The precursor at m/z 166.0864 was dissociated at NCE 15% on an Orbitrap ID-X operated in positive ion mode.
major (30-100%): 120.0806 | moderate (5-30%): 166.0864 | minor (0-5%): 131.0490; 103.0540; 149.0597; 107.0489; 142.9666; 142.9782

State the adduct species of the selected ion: [M+H]+
Possible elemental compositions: C9H11NO2 (+0.9 ppm)
Provide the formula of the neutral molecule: C9H11NO2
What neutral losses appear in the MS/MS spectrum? CH2O2 (formic acid (or H2O + CO)) to 120.0806
Title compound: phenylalanine
Structure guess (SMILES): NC(Cc1ccccc1)C(=O)O
In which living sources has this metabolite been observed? Caenorhabditis elegans, Escherichia coli and 27 more
